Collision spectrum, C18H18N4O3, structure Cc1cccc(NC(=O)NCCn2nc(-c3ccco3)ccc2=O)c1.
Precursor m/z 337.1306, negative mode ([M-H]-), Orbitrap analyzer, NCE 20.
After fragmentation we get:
41.9980=32
106.0654=18
161.0347=100
